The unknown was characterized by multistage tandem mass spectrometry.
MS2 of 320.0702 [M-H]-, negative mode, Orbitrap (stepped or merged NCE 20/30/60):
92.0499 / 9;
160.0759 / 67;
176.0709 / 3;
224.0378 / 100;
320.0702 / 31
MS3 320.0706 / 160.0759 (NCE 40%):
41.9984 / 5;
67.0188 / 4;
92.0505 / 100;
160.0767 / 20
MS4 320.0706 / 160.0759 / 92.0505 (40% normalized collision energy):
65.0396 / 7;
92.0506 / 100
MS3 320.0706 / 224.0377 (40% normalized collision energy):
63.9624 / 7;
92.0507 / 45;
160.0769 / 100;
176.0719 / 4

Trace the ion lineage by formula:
C14H14N3O4S-, minus C4H4N2O3S gives C10H10NO-, minus C4H4O gives C6H6N-
C14H14N3O4S-, minus C4H4N2O gives C10H10NO3S-
Formula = C14H15N3O4S
Smiles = Cc1cc(NS(=O)(=O)c2ccc(NC(=O)C3CC3)cc2)no1
Name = N-(4-{[(5-methyl-3-isoxazolyl)amino]sulfonyl}phenyl)cyclopropanecarboxamide
